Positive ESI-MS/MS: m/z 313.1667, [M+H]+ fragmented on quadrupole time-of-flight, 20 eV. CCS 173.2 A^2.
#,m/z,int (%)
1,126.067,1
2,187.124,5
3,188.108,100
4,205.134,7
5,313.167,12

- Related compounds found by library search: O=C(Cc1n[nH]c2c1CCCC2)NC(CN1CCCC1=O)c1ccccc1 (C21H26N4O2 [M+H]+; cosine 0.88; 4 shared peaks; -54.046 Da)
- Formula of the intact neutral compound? C17H20N4O2
- IHD? 10
- Groups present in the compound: amide; lactam; benzene ring; pyrazole
- SMILES: O=C(Cc1ccn[nH]1)NC(CN1CCCC1=O)c1ccccc1
